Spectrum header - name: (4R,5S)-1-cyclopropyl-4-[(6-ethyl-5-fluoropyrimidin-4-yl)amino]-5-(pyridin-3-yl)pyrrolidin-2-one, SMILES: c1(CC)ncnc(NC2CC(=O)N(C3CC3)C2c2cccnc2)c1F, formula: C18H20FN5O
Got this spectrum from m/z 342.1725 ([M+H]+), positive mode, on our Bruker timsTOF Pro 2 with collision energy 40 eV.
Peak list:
above 30% of base peak | 118.065 [C8H8N+]; 142.078 [C6H9FN3+]; 173.108 [C11H13N2+]; 201.103 [C12H13N2O+]
5-30% | 91.054; 117.057; 127.054; 131.060 [C8H7N2+]; 145.076 [C9H9N2+]; 158.083; 159.092; 237.114 [C14H13N4+]; 243.104 [C13H12FN4+]; 257.120 [C14H14FN4+]
below 5% | 116.050 [C8H6N+]; 144.068; 156.081; 161.070 [C9H9N2O+]; 168.057 [C7H7FN3O+]; 173.072 [C10H9N2O+]
Collision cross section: 187.6
